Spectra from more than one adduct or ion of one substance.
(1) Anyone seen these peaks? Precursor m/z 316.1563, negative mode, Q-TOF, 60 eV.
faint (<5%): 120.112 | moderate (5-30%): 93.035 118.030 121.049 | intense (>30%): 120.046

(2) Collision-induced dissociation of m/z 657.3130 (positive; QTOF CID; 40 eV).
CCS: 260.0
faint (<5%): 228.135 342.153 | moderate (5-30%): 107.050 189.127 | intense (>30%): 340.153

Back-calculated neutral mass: 317.1636 from 316.1563 as [M-H]-; 317.1619 from 657.3130 as [2M+Na]+.
FORMULA: C18H23NO4
FRAGMENTS: from the [2M+Na]+ precursor, 340.153 C18H23NNaO4+, 189.127 C13H17O+, 107.050 C7H7O+
SMILES: O=C(O)C1(C(=O)NCc2ccc(OC3CCCCC3)cc2)CC1
